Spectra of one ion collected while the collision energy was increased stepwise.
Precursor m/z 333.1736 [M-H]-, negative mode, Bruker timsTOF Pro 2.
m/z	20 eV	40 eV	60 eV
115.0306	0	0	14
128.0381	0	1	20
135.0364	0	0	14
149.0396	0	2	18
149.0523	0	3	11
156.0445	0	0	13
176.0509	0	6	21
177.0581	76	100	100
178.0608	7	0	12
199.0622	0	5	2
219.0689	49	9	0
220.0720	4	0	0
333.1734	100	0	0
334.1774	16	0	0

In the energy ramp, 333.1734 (C17H22FN4O2-) starts as the base peak and 177.0581 (C8H6FN4-) ends as it.
1. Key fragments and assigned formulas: 219.0689 C10H8FN4O-; 177.0581 C8H6FN4-; 128.0381 C8H4N2-
2. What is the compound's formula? C17H23FN4O2
3. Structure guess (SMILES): CCCC(O)(CCC)CC(=O)Nc1ccc(-c2nc[nH]n2)cc1F
